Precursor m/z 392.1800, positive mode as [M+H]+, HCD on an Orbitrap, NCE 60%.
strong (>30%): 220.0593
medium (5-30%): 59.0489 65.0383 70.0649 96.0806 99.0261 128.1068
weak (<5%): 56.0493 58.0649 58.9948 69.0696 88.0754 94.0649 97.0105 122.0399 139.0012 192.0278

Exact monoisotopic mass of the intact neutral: 391.1730
Formulas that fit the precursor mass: C19H28ClF2NO3 (+0.4 ppm), C20H26FN3O2S (-0.6 ppm), C15H21N9O4 (+2.7 ppm), C14H32Cl2FN5S (-3.1 ppm); 46 CHNOPSFCl formulas within 5 ppm
Top-ranked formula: C20H26FN3O2S
Deduced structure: COCCN1CCC(NC(=O)C(C)(C)c2csc(-c3ccccc3F)n2)C1
